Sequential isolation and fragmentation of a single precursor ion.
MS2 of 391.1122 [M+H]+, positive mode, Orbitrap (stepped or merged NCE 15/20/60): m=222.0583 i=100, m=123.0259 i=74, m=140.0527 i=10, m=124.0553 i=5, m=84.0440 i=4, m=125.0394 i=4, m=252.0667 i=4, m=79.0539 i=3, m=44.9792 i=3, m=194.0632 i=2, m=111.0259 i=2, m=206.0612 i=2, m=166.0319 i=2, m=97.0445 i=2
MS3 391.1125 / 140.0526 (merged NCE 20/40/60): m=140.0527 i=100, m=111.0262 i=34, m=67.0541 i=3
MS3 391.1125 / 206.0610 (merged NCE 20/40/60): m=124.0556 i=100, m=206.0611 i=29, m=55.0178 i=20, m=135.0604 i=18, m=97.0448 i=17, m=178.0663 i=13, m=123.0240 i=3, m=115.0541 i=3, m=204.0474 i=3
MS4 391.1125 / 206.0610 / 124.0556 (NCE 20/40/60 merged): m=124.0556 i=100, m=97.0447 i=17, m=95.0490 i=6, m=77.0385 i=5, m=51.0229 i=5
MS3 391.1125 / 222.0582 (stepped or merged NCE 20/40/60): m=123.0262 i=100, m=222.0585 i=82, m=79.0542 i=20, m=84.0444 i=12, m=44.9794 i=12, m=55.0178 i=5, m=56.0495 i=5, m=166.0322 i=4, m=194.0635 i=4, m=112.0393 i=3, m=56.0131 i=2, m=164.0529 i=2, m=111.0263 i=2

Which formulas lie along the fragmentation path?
C19H20FN2O4S+, minus C12H10FNO4 gives C7H10NS+
C19H20FN2O4S+, minus C8H11NO2S gives C11H9FNO2+, minus C4H2O2 gives C7H7FN+
C19H20FN2O4S+, minus C8H8FNO2 gives C11H12NO2S+
Formula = C19H19FN2O4S
Smiles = O=C(CCC(=O)N1CCc2sccc2C1)NC(C(=O)O)c1ccccc1F
